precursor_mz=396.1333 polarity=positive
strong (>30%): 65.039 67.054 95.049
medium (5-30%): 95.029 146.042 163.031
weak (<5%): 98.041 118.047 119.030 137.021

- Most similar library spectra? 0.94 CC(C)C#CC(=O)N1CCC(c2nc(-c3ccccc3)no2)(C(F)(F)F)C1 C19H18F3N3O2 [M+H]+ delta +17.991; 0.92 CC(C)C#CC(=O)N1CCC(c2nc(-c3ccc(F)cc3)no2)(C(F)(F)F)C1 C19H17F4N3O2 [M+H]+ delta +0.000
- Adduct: [M+H]+
- Suggest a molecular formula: C19H17F4N3O2
- Assigned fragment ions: 118.047 C5H6F2N+, 95.049 C6H7O+, 95.029 C6H4F+, 67.054 C5H7+, 65.039 C5H5+
- Which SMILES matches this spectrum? CC(C)C#CC(=O)N1CCC(c2nc(-c3cccc(F)c3)no2)(C(F)(F)F)C1
- Any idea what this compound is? 1-{3-[3-(3-fluorophenyl)-1,2,4-oxadiazol-5-yl]-3-(trifluoromethyl)pyrrolidin-1-yl}-4-methylpent-2-yn-1-one
- Which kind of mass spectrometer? Bruker timsTOF Pro 2
- Energy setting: 60 eV
- CCS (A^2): 192.7
